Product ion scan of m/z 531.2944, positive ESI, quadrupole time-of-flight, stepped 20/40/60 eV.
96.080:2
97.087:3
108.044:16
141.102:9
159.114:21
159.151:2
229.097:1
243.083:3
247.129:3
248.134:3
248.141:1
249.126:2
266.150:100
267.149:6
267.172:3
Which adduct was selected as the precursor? [2M+H]+. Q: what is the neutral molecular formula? C13H19N3O3. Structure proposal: Cc1[nH]ccc1C(=O)N1CCCC(O)(CC(N)=O)C1. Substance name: 2-[3-hydroxy-1-(2-methyl-1H-pyrrole-3-carbonyl)piperidin-3-yl]acetamide.
